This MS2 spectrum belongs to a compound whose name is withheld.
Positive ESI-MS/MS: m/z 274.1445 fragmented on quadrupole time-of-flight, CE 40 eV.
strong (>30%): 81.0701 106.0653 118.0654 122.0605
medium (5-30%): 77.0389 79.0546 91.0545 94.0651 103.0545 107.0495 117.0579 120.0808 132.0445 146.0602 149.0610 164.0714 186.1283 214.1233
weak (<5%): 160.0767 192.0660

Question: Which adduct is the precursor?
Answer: [M+H]+
Question: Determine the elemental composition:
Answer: C16H19NO3
Question: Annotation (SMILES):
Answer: O=C(O)CCc1ccc(NC(=O)C2CC=CCC2)cc1
